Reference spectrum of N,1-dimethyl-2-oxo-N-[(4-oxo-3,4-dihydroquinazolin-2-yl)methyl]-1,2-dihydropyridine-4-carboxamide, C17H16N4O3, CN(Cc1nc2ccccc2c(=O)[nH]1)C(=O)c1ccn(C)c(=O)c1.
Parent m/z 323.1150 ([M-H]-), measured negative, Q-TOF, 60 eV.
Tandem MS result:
# Mass, Relative
159.056, 1000
145.041, 905
116.039, 307
158.048, 227
144.033, 171
172.051, 125
108.045, 98
80.050, 75
Ion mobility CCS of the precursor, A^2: 179.8
